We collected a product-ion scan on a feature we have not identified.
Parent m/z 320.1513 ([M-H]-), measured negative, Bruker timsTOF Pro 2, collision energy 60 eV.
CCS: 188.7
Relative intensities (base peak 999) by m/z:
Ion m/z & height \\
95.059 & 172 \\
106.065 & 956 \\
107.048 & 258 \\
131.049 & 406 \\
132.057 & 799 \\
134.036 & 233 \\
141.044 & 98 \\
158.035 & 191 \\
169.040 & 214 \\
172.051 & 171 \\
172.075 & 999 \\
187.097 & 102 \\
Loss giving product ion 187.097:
C8H7NO
Elemental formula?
C18H19N5O
Rings/DBs:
12
Functional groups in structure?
amide; pyridine; pyrazole
Structure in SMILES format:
Cc1ccc(C(=O)Nc2ccc(-n3nc(C)cc3C)nc2)c(C)n1
Record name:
N-[6-(3,5-dimethyl-1H-pyrazol-1-yl)pyridin-3-yl]-2,6-dimethylpyridine-3-carboxamide
